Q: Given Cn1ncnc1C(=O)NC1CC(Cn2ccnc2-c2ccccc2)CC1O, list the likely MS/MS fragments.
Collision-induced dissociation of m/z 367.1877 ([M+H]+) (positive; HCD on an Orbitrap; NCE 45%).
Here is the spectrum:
strong (>30%): 145.076 284.139
medium (5-30%): 79.054 84.055 97.064 122.060
weak (<5%): 121.039 127.061
